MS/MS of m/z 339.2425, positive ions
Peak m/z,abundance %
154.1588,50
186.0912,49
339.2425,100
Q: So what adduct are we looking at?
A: [M+H]+
Q: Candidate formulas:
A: C14H34N4O3S (+0.2 ppm), C12H28F2N8O (-0.6 ppm), C22H30N2O (-1.7 ppm), C15H27FN8 (+2.8 ppm); 7 CHNOPSFCl formulas within 5 ppm
Q: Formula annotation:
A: C22H30N2O
Q: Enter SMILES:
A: Cc1[nH]c2c(C)cccc2c(=O)c1CN1CC2(C)CC1CC(C)(C)C2
Q: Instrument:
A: Orbitrap ID-X
Q: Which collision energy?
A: 20% (normalized)
